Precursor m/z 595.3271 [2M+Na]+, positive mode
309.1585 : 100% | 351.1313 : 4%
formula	C17H22N2O2
instrument	Bruker timsTOF Pro 2
collision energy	40 eV
ccs	243.3
